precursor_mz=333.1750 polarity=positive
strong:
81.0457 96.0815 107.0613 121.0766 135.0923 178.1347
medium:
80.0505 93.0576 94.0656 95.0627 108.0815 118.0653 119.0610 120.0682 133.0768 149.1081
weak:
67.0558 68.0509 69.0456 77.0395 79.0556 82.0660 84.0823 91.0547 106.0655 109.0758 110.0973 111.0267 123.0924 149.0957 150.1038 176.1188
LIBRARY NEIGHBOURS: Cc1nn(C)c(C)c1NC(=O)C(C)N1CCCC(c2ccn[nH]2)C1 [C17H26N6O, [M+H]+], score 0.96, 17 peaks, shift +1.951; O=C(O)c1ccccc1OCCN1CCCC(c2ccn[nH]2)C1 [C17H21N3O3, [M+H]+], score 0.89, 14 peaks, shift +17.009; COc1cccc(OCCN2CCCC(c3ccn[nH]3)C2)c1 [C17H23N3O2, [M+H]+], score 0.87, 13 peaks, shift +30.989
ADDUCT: [M+H]+
CANDIDATE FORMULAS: C12H27F2N2O4P (+0.2 ppm), C17H24N4OS (+1.9 ppm), C14H28N4OS2 (-8.2 ppm); 35 CHNOPSFCl formulas within 10 ppm
FORMULA: C17H24N4OS
FRAGMENTS: 135.0923 C8H11N2+, 96.0815 C6H10N+, 81.0457 C4H5N2+
SMILES: CC(C(=O)NCCc1cccs1)N1CCCC(c2ccn[nH]2)C1
INSTRUMENT: Bruker timsTOF Pro 2
COLLISION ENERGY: 60 eV
CCS: 180.9
